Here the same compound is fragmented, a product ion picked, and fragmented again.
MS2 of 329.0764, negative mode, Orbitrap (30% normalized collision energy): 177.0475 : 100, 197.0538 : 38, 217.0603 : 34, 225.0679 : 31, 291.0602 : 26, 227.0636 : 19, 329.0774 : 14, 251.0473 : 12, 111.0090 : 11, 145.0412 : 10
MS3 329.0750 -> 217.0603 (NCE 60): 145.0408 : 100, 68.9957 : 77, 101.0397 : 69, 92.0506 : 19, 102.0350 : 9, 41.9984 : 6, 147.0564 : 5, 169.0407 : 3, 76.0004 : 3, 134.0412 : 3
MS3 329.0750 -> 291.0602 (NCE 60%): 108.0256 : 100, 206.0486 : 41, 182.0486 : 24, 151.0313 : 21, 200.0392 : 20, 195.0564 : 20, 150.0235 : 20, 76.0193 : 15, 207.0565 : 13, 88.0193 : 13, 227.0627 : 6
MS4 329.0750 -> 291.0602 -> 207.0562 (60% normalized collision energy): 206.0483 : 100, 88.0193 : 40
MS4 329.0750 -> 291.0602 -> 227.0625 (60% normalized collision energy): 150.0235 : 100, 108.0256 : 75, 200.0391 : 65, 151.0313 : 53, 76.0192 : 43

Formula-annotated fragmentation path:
C14H12F3N2O4- -(C5H4O3)-> C9H8F3N2O-
1. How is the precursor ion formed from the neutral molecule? [M-H]-
2. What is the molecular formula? C14H13F3N2O4
3. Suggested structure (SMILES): O=C(NCC(F)(F)F)c1ccccc1NC(=O)C1CC1C(=O)O
